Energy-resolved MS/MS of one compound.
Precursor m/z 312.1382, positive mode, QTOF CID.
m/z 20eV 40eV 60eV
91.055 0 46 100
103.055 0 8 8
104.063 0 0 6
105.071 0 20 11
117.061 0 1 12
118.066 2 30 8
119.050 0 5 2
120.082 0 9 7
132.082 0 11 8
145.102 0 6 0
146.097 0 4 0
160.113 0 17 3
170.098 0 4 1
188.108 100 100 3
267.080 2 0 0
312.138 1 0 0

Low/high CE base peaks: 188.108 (C12H14NO+) / 91.055 (C7H7+).
Give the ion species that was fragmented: [M+H]+. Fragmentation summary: 188.108 C12H14NO+; 160.113 C11H14N+; 132.082 C9H10N+; 118.066 C8H8N+; 105.071 C8H9+; 91.055 C7H7+. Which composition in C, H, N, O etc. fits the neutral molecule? C14H21N3O3S. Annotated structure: CN(C)S(=O)(=O)NCc1ccc(CN2CCCC2=O)cc1.
